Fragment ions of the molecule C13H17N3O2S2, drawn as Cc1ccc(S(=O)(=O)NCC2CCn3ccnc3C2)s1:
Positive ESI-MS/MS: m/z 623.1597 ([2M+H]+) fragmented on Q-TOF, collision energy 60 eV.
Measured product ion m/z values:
83.0599 / 26 (C4H7N2+)
121.0762 / 114 (C7H9N2+)
135.0932 / 28 (C8H11N2+)
160.9723 / 44 (C5H5O2S2+)
312.0835 / 1000 (C13H18N3O2S2+)
CCS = 239.8
